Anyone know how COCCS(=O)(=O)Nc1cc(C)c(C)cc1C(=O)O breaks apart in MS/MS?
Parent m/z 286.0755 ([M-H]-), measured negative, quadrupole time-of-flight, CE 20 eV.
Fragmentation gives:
120.082(16)
164.072(100)
184.043(2)
210.060(68)
254.049(22)
286.075(67)
CCS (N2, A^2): 163.7
